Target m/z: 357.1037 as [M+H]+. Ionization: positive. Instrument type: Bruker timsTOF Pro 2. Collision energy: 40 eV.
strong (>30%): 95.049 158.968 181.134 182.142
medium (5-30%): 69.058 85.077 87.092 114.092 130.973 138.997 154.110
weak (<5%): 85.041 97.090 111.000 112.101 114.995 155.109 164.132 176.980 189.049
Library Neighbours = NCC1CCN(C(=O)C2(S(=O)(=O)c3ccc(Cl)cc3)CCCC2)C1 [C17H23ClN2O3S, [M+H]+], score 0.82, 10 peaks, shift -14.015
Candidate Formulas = C16H18ClF5O (-0.6 ppm), C16H21ClN2O3S (+0.8 ppm), C13H25ClN2O3S2 (-8.7 ppm), C10H19ClFN6O3P (+9.9 ppm); 114 CHNOPSFCl formulas within 10 ppm
Formula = C16H21ClN2O3S
Fragments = 182.142 C10H18N2O+, 158.968 C6H4ClOS+, 95.049 C6H7O+
Smiles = NC1CCN(C(=O)C2(S(=O)(=O)c3ccc(Cl)cc3)CCCC2)C1
